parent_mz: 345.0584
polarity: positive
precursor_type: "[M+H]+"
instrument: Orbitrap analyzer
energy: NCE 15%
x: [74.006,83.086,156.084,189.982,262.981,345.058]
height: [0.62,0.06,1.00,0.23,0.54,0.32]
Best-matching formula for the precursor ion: C15H19Cl2N2OS+
Composition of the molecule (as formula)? C15H18Cl2N2OS
Output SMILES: c1cc(C(=O)NC(=S)N(C)C2CCCCC2)c(Cl)cc1Cl
Molecule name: 2,4-dichloro-N-[cyclohexyl(methyl)carbamothioyl]benzamide
